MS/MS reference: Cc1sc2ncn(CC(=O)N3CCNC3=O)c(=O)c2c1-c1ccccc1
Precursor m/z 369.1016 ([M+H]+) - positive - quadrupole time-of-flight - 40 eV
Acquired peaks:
DOMINANT, > 30 %: [127.0506 [C5H7N2O2+] 225.0487 [C13H9N2S+] 227.0613 243.0594 [C13H11N2OS+] 255.0592 [C14H11N2OS+]]
INTERMEDIATE, 5–30 %: [99.0557 [C4H7N2O+] 154.0327 198.0379 200.0536 216.0485 228.0577 283.0538 [C15H11N2O2S+]]
CCS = 190.0
